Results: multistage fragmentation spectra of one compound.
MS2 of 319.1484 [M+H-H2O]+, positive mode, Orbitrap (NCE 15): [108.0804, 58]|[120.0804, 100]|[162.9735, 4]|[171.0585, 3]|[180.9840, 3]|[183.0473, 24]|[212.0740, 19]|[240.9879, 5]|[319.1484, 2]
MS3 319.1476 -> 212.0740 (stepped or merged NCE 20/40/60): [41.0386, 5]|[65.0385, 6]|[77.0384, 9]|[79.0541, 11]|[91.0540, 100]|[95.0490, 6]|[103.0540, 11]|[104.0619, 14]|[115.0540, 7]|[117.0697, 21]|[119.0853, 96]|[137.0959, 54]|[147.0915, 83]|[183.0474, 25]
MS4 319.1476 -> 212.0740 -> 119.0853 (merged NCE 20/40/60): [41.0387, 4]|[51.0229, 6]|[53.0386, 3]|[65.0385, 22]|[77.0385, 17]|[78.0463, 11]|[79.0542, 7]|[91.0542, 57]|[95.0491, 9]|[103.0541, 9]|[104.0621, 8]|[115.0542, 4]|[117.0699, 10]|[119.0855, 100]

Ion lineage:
C17H23N2O2S+ -(C7H9N)-> C10H14NO2S+ -(CH3NO2S)-> C9H11+
Question: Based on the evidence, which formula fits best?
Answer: C17H24N2O3S
Question: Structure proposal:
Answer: Cc1cc(C)c(S(=O)(=O)NCCC(O)c2cccn2C)cc1C
